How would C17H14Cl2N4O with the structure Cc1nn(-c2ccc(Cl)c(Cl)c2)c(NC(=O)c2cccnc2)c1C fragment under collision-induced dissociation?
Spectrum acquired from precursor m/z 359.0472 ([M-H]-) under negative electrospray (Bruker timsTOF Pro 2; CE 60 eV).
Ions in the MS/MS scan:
LARGE (>30%): 78.0338 [C5H4N-]	160.9559	252.9937 [C11H7Cl2N2O-]
MEDIUM (5-30%): 124.9799	136.0508 [C6H6N3O-]	146.0363	184.9680	229.0051
